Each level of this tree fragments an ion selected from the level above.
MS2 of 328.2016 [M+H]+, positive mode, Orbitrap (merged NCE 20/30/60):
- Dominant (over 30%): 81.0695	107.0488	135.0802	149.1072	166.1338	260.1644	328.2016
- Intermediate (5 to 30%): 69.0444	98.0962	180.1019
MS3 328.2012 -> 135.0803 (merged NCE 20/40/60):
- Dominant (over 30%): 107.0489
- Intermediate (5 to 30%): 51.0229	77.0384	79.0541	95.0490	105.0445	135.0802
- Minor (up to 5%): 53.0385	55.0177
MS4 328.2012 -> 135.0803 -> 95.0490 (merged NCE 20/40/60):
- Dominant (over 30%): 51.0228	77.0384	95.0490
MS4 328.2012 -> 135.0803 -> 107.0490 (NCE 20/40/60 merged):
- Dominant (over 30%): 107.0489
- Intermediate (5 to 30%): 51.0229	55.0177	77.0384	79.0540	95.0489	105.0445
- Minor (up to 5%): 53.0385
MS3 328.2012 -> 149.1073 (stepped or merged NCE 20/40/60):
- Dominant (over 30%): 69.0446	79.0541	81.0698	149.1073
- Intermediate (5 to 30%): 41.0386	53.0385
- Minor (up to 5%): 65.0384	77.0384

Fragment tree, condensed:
C19H26N3O2+ -(C10H15N3O)-> C9H11O+ -(C3H4)-> C6H7O+
C19H26N3O2+ -(C10H15N3O)-> C9H11O+ -(C2H4)-> C7H7O+
C19H26N3O2+ -(C10H13NO2)-> C9H13N2+
{"formula": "C19H25N3O2", "smiles": "n1(C2CCC(NC(=O)Cc3ccc(OCC)cc3)CC2)cccn1"}
